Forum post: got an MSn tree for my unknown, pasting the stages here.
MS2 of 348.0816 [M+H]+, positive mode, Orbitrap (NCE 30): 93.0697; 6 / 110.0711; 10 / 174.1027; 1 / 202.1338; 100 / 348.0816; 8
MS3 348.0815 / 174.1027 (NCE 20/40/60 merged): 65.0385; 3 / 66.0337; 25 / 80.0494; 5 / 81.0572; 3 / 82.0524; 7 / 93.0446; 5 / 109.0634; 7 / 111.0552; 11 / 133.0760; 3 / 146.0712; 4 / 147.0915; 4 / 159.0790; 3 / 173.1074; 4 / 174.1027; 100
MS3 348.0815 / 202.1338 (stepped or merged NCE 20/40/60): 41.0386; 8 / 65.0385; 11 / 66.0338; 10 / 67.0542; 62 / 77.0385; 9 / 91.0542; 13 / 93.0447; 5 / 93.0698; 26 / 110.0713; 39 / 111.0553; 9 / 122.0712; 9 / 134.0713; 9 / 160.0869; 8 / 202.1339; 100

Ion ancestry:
C15H19BrN5+, minus C5H7BrN2 gives C10H12N3+
C15H19BrN5+, minus C3H3BrN2 gives C12H16N3+
What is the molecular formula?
C15H18BrN5
Canonical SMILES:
Cc1cncc(N2C3CCC2CC(n2cc(Br)cn2)C3)n1
